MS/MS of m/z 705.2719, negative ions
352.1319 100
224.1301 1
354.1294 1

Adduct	[2M-H]-
Neutral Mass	353.1394
Formula	C18H24ClNO4
Smiles	CC(C)(CC(=O)O)CC(=O)N1CCC(Oc2ccccc2Cl)CC1
Instrument	Bruker timsTOF Pro 2
Collision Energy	20 eV
Ccs	257.8
